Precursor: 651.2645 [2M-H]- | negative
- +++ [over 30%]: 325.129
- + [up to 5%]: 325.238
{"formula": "C15H17F3N4O", "instrument": "Bruker timsTOF Pro 2", "collision_energy": "40 eV", "ccs": "236.8"}
